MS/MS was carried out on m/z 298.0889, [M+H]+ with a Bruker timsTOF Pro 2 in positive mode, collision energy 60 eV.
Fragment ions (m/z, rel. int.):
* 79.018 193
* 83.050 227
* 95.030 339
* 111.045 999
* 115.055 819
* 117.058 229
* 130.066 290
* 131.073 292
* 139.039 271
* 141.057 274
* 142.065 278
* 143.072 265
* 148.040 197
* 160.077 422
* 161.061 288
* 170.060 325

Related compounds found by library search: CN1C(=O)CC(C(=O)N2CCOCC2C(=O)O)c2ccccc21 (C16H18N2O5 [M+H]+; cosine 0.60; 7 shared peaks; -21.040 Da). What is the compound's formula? C14H13F2NO4. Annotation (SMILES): c1(COC)ccc(C(=O)Nc2cccc(OC(F)F)c2)o1. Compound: N-[3-(difluoromethoxy)phenyl]-5-(methoxymethyl)furan-2-carboxamide.
